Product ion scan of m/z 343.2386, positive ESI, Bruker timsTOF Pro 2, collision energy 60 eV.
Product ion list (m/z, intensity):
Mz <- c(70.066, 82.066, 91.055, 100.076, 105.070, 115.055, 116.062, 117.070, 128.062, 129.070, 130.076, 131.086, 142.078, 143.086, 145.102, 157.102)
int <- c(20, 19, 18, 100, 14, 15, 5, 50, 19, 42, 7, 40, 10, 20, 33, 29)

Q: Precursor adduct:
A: [M+H]+
Q: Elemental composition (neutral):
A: C21H30N2O2
Q: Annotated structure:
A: c1cccc2c1C1(CCCC2)CCCN(C(=O)C2(N)CCOCC2)C1
Q: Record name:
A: 4-({6,7,8,9-tetrahydrospiro[benzo[7]annulene-5,3'-piperidin]-1'-yl}carbonyl)oxan-4-amine
